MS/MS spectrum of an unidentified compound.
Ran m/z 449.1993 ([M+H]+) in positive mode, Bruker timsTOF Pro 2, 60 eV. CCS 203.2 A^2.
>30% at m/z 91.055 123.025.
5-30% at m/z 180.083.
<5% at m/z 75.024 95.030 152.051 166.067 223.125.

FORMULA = C25H25FN4O3
SMILES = c1ccc(Cn2cccc(NC(=O)N3CCCN(C(=O)c4ccccc4F)CC3)c2=O)cc1
NAME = N-(1-benzyl-2-oxo-1,2-dihydropyridin-3-yl)-4-(2-fluorobenzoyl)-1,4-diazepane-1-carboxamide
